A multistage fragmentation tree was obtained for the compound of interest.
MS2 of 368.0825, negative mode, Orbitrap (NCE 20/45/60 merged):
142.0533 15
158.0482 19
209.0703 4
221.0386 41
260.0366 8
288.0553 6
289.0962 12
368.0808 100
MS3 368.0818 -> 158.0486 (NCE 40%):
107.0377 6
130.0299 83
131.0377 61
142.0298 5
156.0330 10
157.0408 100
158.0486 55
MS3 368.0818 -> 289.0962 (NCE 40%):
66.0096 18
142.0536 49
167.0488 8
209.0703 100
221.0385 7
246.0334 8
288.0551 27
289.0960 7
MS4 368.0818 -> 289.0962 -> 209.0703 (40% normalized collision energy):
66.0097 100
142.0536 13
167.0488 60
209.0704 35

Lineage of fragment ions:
C17H14N5O3S- -(CH3O2S)-> C16H11N5O- -(C5H4O)-> C11H7N5-
Identify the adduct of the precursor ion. [M-H]-. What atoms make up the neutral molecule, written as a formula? C17H15N5O3S. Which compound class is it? Organoheterocyclic compounds > Triazolopyrimidines. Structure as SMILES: CS(=O)(=O)c1ccc(-c2cnc(NCc3ccco3)n3cnnc23)cc1.
